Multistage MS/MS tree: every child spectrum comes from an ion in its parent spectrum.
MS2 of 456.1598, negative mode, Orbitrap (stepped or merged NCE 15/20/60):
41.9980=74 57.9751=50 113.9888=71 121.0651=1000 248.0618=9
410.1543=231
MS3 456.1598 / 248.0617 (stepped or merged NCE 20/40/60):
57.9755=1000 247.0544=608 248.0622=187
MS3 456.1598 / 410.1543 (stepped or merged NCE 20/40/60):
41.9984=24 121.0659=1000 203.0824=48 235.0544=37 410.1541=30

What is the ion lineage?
C23H26N3O5S-, minus CH2O2 gives C22H24N3O3S-
ADDUCT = [M+HCOO]-
FORMULA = C22H25N3O3S
SMILES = Cc1cc(C)c(NC(=O)CSc2nnc(COc3c(C)cccc3C)o2)c(C)c1
